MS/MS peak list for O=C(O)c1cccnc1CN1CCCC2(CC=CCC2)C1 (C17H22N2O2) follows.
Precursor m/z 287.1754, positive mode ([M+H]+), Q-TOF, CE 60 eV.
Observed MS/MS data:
    [77.0391 112] C6H5+
    [79.0548 102] C6H7+
    [80.0502 139] C5H6N+
    [82.0654 20] C5H8N+
    [91.0546 1000] C7H7+
    [93.0576 71] C6H7N+
    [93.0701 47] C7H9+
    [94.0658 89] C6H8N+
    [96.0811 86] C6H10N+
    [105.0706 47] C8H9+
    [108.0450 93] C6H6NO+
    [110.0970 99] C7H12N+
    [124.0401 22] C6H6NO2+
    [136.0397 57] C7H6NO2+
    [164.1435 69] C11H18N+
Ion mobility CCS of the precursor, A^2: 165.9
